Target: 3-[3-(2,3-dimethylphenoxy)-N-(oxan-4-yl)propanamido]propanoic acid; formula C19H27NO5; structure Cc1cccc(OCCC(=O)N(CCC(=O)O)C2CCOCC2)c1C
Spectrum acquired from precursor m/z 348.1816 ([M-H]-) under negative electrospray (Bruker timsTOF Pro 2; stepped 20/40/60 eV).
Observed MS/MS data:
154.087 ... 100 (C8H12NO2-) / 226.108 ... 95 (C11H16NO4-) / 121.066 ... 83 (C8H9O-) / 124.076 ... 3 (C7H10NO-) / 119.051 ... 2 (C8H7O-)
